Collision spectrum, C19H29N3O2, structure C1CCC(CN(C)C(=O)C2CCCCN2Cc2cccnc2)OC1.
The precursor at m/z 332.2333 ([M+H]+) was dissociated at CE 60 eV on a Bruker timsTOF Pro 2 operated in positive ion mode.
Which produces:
{"mz": [65.0390,92.0499,175.1235], "height": [6,100,16], "annotation": ["C5H5+","C6H6N+","C11H15N2+"]}
Ion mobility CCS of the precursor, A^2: 181.7
